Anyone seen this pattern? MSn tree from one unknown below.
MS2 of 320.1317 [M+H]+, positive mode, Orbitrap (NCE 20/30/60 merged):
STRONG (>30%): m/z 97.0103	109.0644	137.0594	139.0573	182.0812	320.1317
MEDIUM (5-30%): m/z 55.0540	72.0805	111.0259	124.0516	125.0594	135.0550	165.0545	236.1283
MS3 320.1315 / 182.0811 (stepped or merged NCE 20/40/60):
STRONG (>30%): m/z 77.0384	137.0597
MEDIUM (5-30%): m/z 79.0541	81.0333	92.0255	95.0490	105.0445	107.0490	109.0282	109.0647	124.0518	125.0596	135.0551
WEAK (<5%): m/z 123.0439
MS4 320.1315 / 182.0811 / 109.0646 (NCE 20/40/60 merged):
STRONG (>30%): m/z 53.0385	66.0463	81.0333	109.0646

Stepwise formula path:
C17H22NO3S+, minus C8H10S gives C9H12NO3+, minus C2H3NO2 gives C7H9O+
- Best-fit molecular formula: C17H21NO3S
- SMILES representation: COc1ccc(OCC(=O)NCC(C)(C)c2ccsc2)cc1
